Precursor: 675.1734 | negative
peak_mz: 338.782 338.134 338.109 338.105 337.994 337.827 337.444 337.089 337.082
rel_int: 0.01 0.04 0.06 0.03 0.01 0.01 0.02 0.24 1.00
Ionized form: [2M-H]-. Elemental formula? C13H17F3N2O3S. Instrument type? Bruker timsTOF Pro 2. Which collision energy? 20 eV. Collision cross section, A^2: 237.1.
